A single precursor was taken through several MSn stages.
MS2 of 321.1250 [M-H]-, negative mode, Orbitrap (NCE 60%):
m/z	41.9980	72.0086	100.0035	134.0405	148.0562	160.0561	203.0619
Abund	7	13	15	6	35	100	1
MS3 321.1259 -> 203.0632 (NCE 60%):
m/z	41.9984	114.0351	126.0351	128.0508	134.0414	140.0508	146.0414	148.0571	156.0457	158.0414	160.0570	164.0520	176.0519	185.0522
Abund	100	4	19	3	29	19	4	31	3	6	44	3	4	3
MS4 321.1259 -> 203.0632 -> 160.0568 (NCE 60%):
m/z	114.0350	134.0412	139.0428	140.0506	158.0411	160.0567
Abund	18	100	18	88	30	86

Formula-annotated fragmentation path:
C16H18FN2O4- -(C5H10O3)-> C11H8FN2O- -(CHNO)-> C10H7FN-
Molecular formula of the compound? C16H19FN2O4. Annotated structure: CC(C)(C)OC(=O)NC(Cc1c[nH]c2ccc(F)cc12)C(=O)O.
